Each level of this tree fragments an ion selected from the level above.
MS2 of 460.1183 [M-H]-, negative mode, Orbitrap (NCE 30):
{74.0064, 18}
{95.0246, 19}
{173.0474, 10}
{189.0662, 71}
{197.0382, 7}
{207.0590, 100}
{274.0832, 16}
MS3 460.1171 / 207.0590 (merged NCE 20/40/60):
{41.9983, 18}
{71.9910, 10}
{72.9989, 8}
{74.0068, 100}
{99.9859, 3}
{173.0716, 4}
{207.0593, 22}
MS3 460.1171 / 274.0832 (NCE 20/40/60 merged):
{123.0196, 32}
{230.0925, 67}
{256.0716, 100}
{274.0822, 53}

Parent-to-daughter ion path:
C21H22N3O7S-, minus C11H11NO6 gives C10H11N2OS-
C21H22N3O7S-, minus C8H10O3S gives C13H12N3O4-
Assigned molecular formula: C21H23N3O7S. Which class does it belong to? Organoheterocyclic compounds > Lactams > Beta lactams. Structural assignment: Cc1oc(=O)oc1COC(=O)C1N2C(=O)C(NC(=O)C(N)c3ccccc3)C2SC1(C)C. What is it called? Lenampicillin.
